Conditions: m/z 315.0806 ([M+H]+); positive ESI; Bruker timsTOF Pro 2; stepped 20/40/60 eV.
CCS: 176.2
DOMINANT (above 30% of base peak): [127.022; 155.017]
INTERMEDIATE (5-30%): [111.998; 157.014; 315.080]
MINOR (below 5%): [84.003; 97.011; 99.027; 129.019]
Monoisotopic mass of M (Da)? 314.0725. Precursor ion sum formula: C16H15N2O3S+. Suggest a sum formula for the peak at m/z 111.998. C5H4OS+. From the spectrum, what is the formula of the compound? C16H14N2O3S. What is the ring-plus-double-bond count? 11. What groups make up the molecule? ester, methoxy, benzene ring, thiophene, pyrimidine. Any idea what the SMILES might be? COC(=O)c1ccc(Cn2cnc3ccc(C)cc3c2=O)s1.
